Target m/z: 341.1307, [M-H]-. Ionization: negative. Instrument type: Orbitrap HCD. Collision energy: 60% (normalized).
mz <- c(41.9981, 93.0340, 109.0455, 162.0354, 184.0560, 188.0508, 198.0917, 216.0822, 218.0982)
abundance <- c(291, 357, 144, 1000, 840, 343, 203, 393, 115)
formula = C19H19FN2O3
fragments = 218.0982 C13H13FNO-, 198.0917 C13H12NO-, 109.0455 C7H6F-, 93.0340 C6H5O-, 41.9981 CNO-
diagnostic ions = 41.9981 = cyanate
smiles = O=C(O)c1cccc(C(=O)N2CCCCC2Cc2ccc(F)cc2)n1
